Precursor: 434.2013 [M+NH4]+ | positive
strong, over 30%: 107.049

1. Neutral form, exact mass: 416.1682
2. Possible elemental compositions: C19H28O10 (-1.9 ppm), C20H30Cl2F4 (+3.4 ppm), C15H30ClFN4O4S (+3.5 ppm), C16H29FO11 (-4.6 ppm); 74 CHNOPSFCl formulas within 5 ppm
3. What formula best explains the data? C19H28O10
4. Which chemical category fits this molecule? Organooxygen compounds / Carbohydrates and carbohydrate conjugates
5. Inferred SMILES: CCC(C)(O)C(O)C(=O)OCc1ccc(OC2OC(CO)C(O)C(O)C2O)cc1
6. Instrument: Orbitrap ID-X
7. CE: 20% (normalized)
